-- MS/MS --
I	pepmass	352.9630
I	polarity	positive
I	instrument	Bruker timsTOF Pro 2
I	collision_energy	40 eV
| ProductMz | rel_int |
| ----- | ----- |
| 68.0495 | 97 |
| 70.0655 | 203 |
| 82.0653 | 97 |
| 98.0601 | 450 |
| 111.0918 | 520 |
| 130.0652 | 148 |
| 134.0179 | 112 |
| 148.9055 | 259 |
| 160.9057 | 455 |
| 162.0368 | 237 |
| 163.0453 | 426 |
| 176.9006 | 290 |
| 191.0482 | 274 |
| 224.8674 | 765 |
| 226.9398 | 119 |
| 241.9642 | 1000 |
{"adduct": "[M+H]+", "formula": "C10H13BrN2O3S2", "diagnostic_ions": "70.0655 = pyrrolinium (proline/pyrrolidine immonium)", "name": "1-[(5-bromothiophen-2-yl)sulfonyl]-N-methylpyrrolidine-3-carboxamide", "smiles": "CNC(=O)C1CCN(S(=O)(=O)c2ccc(Br)s2)C1"}
